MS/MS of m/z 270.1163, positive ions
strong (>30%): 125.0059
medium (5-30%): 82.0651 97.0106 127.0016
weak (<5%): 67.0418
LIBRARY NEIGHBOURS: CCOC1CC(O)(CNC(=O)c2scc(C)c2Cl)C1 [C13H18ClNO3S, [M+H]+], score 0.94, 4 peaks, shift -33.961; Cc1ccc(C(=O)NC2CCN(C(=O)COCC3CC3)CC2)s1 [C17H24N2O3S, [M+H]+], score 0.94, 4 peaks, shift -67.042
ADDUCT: [M+H]+
NEUTRAL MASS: 269.1086
FORMULA: C13H19NO3S
PRECURSOR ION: C13H20NO3S+
SMILES: CCOC1CC(O)(CNC(=O)c2ccc(C)s2)C1
INSTRUMENT: Bruker timsTOF Pro 2
COLLISION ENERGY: 40 eV
CCS: 161.2
